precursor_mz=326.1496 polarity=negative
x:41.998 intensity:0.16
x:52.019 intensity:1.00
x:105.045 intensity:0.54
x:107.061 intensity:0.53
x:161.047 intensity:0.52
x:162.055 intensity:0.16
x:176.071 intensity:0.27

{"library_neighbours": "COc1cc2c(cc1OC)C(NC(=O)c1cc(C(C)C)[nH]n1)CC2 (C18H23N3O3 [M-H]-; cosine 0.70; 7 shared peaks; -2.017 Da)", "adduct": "[M-H]-", "formula": "C18H21N3O3", "diagnostic_ions": "41.998 = cyanate", "groups": "amide, methoxy, benzene ring, pyrazole", "smiles": "COc1cc2c(cc1OC)C(NC(=O)c1n[nH]c3c1CCC3)CC2", "instrument": "Orbitrap ID-X", "collision_energy": "NCE 60%"}
